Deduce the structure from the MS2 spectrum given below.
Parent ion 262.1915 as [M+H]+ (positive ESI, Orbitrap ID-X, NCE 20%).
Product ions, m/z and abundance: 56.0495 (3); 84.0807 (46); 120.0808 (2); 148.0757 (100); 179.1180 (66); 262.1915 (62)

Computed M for [M+H]+: 262.1915 - 1.0073 = 261.1842
With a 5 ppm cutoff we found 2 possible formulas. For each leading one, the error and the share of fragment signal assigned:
C15H23N3O +0.4 ppm, 100%
C12H24FN3O2 -4.0 ppm, 22%
C15H23N3O is favoured by the fragmentation data (+0.4 ppm; RDBE 6).
So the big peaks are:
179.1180 C10H15N2O+, loss of C5H9N
148.0757 C9H10NO+, loss of C6H14N2
84.0807 C5H10N+, loss of C10H14N2O; tetrahydropyridinium (piperidine type)
Solution: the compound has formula C15H23N3O and SMILES CN(C)c1cccc(C(=O)N(C)C2CCNCC2)c1.
